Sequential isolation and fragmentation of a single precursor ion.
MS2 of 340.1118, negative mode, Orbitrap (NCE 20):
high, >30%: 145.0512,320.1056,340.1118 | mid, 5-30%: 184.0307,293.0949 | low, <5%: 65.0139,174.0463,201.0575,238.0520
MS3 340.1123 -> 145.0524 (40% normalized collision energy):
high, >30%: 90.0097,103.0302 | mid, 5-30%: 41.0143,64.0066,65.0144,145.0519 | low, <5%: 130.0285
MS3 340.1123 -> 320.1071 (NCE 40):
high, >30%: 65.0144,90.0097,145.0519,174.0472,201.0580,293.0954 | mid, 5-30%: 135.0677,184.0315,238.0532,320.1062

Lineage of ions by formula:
C16H12F2N7- -(FH)-> C16H11FN7-
Adduct	[M-H]-
Formula	C16H13F2N7
Smiles	CCc1nn(-c2cc(Nc3c(F)cccc3F)ncn2)c(N)c1C#N
